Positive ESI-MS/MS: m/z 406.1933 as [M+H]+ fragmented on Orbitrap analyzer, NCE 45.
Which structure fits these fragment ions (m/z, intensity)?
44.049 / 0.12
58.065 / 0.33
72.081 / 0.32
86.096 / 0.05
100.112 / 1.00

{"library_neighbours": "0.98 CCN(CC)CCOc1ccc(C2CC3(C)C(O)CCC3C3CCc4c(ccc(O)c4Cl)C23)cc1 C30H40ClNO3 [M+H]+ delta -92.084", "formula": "C26H28ClNO", "fragments": "100.112 C6H14N+; 86.096 C5H12N+; 72.081 C4H10N+; 58.065 C3H8N+; 44.049 C2H6N+", "smiles": "CCN(CC)CCOc1ccc(C(=C(Cl)c2ccccc2)c2ccccc2)cc1", "name": "Enclomiphene"}
